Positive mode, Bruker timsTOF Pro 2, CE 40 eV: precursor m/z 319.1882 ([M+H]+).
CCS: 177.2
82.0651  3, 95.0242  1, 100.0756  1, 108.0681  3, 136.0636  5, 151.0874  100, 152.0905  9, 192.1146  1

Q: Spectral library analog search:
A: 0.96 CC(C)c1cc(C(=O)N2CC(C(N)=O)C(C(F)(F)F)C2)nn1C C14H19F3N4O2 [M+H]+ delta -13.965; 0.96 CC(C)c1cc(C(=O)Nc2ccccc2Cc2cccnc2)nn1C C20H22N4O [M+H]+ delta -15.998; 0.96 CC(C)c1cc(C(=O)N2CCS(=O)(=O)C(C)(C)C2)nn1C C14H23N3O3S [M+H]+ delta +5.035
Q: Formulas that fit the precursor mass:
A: C17H25F3O2 (+0.8 ppm), C15H22N6O2 (+1.6 ppm), C20H27FS (-2.6 ppm), C13H27N4O3P (-3.6 ppm), C13H21F3N6 (+9.3 ppm); 24 CHNOPSFCl formulas within 10 ppm
Q: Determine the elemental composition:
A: C15H22N6O2
Q: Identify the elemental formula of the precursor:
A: C15H23N6O2+
Q: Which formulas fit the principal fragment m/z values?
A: 151.0874 C8H11N2O+, 82.0651 C5H8N+
Q: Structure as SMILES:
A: CC(C)(C)c1cc(C(=O)N2CCC(O)(Cn3ccnn3)C2)[nH]n1
